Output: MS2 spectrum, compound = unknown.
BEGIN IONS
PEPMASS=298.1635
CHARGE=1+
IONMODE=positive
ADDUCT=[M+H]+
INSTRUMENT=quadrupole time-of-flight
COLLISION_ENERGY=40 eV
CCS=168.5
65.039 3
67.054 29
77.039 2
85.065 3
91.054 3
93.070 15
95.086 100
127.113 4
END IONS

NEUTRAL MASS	297.1552
FORMULA	C13H22F3NO3
SMILES	COC1(C)CC(NC(=O)CCOCC(F)(F)F)C1(C)C
